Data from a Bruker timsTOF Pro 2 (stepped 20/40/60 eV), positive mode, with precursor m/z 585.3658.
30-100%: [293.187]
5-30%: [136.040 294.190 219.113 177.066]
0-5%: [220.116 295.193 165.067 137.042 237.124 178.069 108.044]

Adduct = [2M+H]+
Formula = C16H24N2O3
Fragments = 293.187 C16H25N2O3+, 219.113 C12H15N2O2+, 177.066 C9H9N2O2+, 136.040 C7H6NO2+
Name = 1-methyl-4-[4-(2-methylpropoxy)piperidine-1-carbonyl]-1,2-dihydropyridin-2-one
Smiles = CC(C)COC1CCN(C(=O)c2ccn(C)c(=O)c2)CC1
